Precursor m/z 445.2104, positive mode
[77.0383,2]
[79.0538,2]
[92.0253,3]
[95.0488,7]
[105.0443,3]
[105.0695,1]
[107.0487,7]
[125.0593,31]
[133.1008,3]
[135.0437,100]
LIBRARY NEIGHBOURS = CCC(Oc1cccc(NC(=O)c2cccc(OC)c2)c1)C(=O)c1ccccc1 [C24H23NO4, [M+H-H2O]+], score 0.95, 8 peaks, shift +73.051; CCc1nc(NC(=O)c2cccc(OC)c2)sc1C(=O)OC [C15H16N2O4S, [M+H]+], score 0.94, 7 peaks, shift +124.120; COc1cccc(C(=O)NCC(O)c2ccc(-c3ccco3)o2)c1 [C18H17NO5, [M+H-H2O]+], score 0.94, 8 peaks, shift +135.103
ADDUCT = [M+H]+
NEUTRAL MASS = 444.2049
FORMULA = C27H28N2O4
FRAGMENTS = 135.0437 C8H7O2+; 125.0593 C7H9O2+; 95.0488 C6H7O+
SMILES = CCOc1ccc(C(CNC(=O)c2cccc(OC)c2)c2c[nH]c3ccccc23)cc1OC
INSTRUMENT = Orbitrap ID-X
COLLISION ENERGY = NCE 60
